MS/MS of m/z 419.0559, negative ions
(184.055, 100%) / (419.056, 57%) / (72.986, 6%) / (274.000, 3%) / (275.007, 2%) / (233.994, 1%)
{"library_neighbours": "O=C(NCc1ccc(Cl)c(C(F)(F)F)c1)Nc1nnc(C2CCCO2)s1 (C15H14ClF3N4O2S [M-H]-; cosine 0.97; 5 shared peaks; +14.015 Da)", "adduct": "[M-H]-", "neutral_mass": "420.0635", "formula": "C16H16ClF3N4O2S", "smiles": "c1(C(F)(F)F)cc(CNC(=O)Nc2nnc(C3CCOCC3)s2)ccc1Cl", "instrument": "Bruker timsTOF Pro 2", "collision_energy": "20/40/60 eV combined", "ccs": "210.7"}
